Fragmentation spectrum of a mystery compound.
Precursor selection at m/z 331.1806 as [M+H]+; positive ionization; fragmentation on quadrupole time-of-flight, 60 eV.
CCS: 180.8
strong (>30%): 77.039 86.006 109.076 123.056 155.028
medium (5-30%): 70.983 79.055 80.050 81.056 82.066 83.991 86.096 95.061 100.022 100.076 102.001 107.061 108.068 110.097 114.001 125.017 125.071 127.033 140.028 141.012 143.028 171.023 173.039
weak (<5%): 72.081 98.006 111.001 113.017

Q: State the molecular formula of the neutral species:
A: C14H26N4O3S
Q: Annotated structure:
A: CCCNC(=O)Cn1nc(C)c(S(=O)(=O)N(CC)CC)c1C
